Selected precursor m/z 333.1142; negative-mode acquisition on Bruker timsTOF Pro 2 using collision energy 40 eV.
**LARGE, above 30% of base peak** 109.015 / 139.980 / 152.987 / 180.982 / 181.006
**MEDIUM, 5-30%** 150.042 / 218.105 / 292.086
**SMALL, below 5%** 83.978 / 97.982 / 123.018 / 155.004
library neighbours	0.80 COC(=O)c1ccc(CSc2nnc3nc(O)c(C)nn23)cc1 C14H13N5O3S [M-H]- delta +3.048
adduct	[M-H]-
candidate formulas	C14H18N6O2S (+0.8 ppm), C13H22F4O3S (-3.3 ppm), C12H25Cl2FN2O3 (-3.4 ppm), C13H25F3O2S2 (-10.0 ppm); 72 CHNOPSFCl formulas within 10 ppm
formula	C14H18N6O2S
precursor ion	C14H17N6O2S-
smiles	c1(SCC(=O)NC(C2CC2)C2CC2)nnc2nc(O)c(C)nn12
